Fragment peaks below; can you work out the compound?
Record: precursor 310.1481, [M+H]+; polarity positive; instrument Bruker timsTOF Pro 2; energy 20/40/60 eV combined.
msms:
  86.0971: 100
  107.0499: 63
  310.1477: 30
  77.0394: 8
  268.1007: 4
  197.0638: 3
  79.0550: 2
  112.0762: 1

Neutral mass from [M+H]+: 310.1481 - 1.0073 = 309.1408 Da.
Elemental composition C16H23NO3S (+3.1 ppm, RDBE 6), picked from 24 formulas within 10 ppm.
Formulas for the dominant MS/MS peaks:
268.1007 C13H18NO3S+, loss of propene (C3H6)
197.0638 C10H13O2S+, loss of C6H11NO
107.0499 C7H7O+, loss of C9H17NO2S
86.0971 C5H12N+, loss of C11H12O3S
77.0394 C6H5+, loss of C10H19NO3S; phenyl
The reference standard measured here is N-cyclopropyl-N-ethyl-2-[4-(propane-2-sulfonyl)phenyl]acetamide, C16H23NO3S, CCN(C(=O)Cc1ccc(S(=O)(=O)C(C)C)cc1)C1CC1.
